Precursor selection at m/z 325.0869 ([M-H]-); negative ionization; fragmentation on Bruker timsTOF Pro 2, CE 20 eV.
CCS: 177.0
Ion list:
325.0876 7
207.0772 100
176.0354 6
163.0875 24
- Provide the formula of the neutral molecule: C14H18N2O5S
- Determine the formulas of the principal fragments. 207.0772 C10H11N2O3-; 176.0354 C9H6NO3-; 163.0875 C9H11N2O-
- How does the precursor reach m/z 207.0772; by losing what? C4H6O2S
- Identify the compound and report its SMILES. CN(C(=O)NCc1cccc(C(=O)O)c1)C1CCS(=O)(=O)C1
